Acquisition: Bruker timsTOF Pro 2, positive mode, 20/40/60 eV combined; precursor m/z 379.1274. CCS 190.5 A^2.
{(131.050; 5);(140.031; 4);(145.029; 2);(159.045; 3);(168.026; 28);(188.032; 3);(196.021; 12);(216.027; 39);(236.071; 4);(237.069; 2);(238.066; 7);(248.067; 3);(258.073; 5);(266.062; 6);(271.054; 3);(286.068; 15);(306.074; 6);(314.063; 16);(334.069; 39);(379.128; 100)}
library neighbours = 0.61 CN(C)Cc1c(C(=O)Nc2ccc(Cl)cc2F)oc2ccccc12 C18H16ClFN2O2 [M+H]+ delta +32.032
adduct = [M+H]+
formula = C19H17F3N2O3
precursor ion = C19H18F3N2O3+
fragments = 334.069 C17H11F3NO3+, 314.063 C17H10F2NO3+, 306.074 C16H11F3NO2+, 286.068 C16H10F2NO2+, 258.073 C15H10F2NO+
smiles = CN(C)Cc1c(C(=O)Nc2ccc(O)c(C(F)(F)F)c2)oc2ccccc12
name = 3-[(dimethylamino)methyl]-N-[4-hydroxy-3-(trifluoromethyl)phenyl]-1-benzofuran-2-carboxamide
